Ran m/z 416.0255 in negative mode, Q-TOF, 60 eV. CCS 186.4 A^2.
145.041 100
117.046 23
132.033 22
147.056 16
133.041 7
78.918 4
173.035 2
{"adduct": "[M-H]-", "formula": "C18H16BrN3O4", "precursor_ion": "C18H15BrN3O4-", "fragments": "147.056 C8H7N2O-; 145.041 C8H5N2O-; 133.041 C7H5N2O-; 132.033 C7H4N2O-; 117.046 C7H5N2-", "smiles": "O=C(O)CC(NC(=O)Cn1c(=O)[nH]c2ccccc21)c1ccc(Br)cc1", "name": "3-(4-bromophenyl)-3-[2-(2-oxo-2,3-dihydro-1H-1,3-benzodiazol-1-yl)acetamido]propanoic acid"}
